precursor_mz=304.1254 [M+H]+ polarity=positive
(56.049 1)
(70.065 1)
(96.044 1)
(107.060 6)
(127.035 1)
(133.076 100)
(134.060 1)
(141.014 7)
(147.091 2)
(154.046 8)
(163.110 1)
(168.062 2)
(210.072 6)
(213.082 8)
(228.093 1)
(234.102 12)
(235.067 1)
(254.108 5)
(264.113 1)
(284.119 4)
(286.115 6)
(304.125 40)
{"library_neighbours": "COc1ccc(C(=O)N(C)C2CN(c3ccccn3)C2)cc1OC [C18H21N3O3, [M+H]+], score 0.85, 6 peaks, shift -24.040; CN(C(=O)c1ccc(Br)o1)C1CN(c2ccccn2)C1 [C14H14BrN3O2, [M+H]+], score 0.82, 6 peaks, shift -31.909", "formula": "C16H15F2N3O", "fragments": "286.115 C16H14F2N3+, 234.102 C15H12N3+, 154.046 C8H6F2N+, 141.014 C7H3F2O+, 133.076 C8H9N2+", "neutral_losses": "H2O (water) to 286.115", "rdbe": "10", "smiles": "CN(C(=O)c1c(F)cccc1F)C1CN(c2ccccn2)C1", "instrument": "Orbitrap ID-X", "collision_energy": "NCE 30%"}
